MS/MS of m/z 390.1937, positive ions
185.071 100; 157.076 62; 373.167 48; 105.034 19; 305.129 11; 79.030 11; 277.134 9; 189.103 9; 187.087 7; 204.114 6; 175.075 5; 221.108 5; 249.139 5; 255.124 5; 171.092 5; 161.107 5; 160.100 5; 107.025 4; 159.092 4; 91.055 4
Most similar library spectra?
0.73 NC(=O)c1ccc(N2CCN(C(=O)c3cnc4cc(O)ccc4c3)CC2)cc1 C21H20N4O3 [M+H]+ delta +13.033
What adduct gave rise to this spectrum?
[M+H]+
Possible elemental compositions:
C10H26F2N9O3P (0.0 ppm), C16H28ClF4N3O (+1.9 ppm), C22H23N5O2 (+3.2 ppm), C20H33Cl2NO2 (-6.2 ppm); 78 CHNOPSFCl formulas within 10 ppm
Candidate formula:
C22H23N5O2
What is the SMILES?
c1(C(N)=O)ccc(N2CCCC2)c(NC(=O)c2ccc(Cn3cccn3)cc2)c1
What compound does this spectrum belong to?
3-{4-[(1H-pyrazol-1-yl)methyl]benzamido}-4-(pyrrolidin-1-yl)benzamide
MS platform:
Bruker timsTOF Pro 2
Energy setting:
40 eV
Collision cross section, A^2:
205.9
